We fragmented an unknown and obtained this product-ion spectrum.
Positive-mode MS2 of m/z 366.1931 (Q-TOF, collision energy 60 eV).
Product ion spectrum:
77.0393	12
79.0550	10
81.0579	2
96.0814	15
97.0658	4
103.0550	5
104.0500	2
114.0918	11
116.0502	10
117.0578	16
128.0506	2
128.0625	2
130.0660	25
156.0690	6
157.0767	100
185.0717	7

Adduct [M+H]+ -> M = 366.1931 - 1.0073 = 365.1858 Da
Of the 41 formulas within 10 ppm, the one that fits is C20H23N5O2 (+1.8 ppm, RDBE 12).
How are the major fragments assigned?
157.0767 C10H9N2+, loss of C10H15N3O2
130.0660 C9H8N+, loss of C11H16N4O2
117.0578 C8H7N+, loss of C12H17N4O2
114.0918 C6H12NO+, loss of C14H12N4O
96.0814 C6H10N+, loss of C14H14N4O2
79.0550 C6H7+, loss of C14H17N5O2
77.0393 C6H5+, loss of C14H19N5O2; phenyl
Substructures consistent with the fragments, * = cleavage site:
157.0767 *Cc1ccn(-c2ccccc2)n1
114.0918 *CC1CC(O)C(N*)C1
79.0550 *c1ccccc1
77.0393 *c1ccccc1
Confirmed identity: rac-N-[(1R,2R)-2-hydroxy-4-[(1H-pyrazol-1-yl)methyl]cyclopentyl]-2-(1-phenyl-1H-pyrazol-3-yl)acetamide, C20H23N5O2, O=C(Cc1ccn(-c2ccccc2)n1)NC1CC(Cn2cccn2)CC1O
